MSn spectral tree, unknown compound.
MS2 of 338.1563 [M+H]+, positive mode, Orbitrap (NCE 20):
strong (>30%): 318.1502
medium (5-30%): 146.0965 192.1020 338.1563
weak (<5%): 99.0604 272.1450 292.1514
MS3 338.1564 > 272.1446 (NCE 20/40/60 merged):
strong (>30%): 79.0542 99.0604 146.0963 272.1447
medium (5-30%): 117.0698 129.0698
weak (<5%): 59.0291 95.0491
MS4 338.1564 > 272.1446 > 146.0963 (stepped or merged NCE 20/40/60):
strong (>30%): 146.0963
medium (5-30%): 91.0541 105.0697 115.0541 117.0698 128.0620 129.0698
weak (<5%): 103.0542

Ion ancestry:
C18H22F2NO3+ -(CH3FO2)-> C17H19FNO+ -(C7H7FO)-> C10H12N+
Best-fit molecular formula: C18H21F2NO3. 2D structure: O=C(C1CCC(F)(F)CC1)N1CCC(C(=O)O)(c2ccccc2)C1. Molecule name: 1-(4,4-difluorocyclohexanecarbonyl)-3-phenylpyrrolidine-3-carboxylic acid.
